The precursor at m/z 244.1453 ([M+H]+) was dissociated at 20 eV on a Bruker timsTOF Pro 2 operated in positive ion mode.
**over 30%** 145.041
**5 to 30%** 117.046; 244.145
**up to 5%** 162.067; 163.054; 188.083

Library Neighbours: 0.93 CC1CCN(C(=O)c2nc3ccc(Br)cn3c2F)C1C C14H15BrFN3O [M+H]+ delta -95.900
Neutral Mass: 243.1372
Formula: C14H17N3O
Smiles: CC1(C)CC1(C)NC(=O)c1cc2cccn2cn1
